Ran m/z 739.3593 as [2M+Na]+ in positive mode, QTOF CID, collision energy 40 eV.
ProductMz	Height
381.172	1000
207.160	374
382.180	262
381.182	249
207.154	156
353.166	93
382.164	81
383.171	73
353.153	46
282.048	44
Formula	C14H21F3N8
Smiles	C(n1nnnc1CN1CCCCC1c1n[nH]c(C(C)C)n1)C(F)(F)F
